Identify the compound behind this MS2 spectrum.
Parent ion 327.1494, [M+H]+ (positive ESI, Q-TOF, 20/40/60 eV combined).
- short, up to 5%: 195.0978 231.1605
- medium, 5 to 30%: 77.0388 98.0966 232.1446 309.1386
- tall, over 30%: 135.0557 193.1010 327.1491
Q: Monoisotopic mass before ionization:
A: 326.1413
Q: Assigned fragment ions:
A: 309.1386 C14H21N4O2S+; 193.1010 C7H17N2O2S+; 135.0557 C7H7N2O+
Q: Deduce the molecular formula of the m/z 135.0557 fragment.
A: C7H7N2O+
Q: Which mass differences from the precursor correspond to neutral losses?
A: H2O (water) to 309.1386
Q: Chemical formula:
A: C14H22N4O3S
Q: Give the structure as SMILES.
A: CS(=O)(=O)NCC1CCCCN1C(=O)c1n[nH]c2c1CCC2
